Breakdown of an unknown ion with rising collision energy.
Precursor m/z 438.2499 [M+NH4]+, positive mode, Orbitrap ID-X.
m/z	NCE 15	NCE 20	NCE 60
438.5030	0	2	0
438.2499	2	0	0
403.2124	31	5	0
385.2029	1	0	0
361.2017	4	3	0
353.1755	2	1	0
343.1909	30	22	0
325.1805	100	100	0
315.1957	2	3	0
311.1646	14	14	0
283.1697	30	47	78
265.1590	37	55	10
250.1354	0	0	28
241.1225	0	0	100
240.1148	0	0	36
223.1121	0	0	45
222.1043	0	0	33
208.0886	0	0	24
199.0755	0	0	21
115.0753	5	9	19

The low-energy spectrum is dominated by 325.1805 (C21H25O3+), the high-energy spectrum by 241.1225 (C16H17O2+).
{"formula": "C23H32O7", "class": "Prenol lipids / Diterpenoids", "smiles": "COC(=O)C1(C)CCC(O)C2(C)c3c(O)cc(C(C)C)cc3C(O)C(OC(C)=O)C12", "name": "Methyl 6-(acetyloxy)-1,7,11-trihydroxyabieta-8(14),9(11),12-trien-18-oate"}
